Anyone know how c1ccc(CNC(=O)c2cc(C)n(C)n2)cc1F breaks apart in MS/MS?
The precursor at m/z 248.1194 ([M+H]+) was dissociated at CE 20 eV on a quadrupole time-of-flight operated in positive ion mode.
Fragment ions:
109.0456  16%; 123.0562  100%; 205.1143  6%; 231.0939  3%;
248.1201  6%
CCS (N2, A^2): 157.8
